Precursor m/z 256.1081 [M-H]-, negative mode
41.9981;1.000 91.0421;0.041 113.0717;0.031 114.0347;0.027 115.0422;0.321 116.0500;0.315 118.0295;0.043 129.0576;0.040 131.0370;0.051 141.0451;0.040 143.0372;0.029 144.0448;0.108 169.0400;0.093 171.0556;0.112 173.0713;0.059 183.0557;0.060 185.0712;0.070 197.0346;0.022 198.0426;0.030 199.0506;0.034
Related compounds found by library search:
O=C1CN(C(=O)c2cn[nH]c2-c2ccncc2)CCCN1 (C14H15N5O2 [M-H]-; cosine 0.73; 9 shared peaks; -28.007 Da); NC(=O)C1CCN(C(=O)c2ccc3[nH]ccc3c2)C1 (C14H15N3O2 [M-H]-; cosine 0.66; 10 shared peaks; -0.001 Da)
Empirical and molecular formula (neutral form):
C14H15N3O2
Composition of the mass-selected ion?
C14H14N3O2-
Which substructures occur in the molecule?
amide, lactam, benzene ring, indole
Enter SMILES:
O=C1CN(C(=O)c2ccc3cc[nH]c3c2)CCCN1
Which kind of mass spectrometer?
Orbitrap ID-X
CE:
NCE 60
